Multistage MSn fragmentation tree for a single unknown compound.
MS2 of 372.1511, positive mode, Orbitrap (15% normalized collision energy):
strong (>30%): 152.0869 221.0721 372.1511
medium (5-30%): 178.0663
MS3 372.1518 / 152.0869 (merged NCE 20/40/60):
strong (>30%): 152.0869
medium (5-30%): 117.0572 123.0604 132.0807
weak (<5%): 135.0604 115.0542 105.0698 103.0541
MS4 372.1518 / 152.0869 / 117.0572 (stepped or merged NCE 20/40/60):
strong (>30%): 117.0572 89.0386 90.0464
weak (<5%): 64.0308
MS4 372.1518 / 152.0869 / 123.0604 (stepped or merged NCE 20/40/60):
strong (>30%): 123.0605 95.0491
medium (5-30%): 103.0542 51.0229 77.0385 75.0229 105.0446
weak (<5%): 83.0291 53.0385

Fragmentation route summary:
C20H20F2N3O2+, minus C11H9FN2O2 gives C9H11FN+, minus CH4F gives C8H7N+
C20H20F2N3O2+, minus C11H9FN2O2 gives C9H11FN+, minus CH3N gives C8H8F+
{"adduct": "[M+H]+", "formula": "C20H19F2N3O2", "smiles": "c1c(F)ccc2c1CCN(C(=O)NC1CCN(c3ccccc3F)C1=O)C2"}
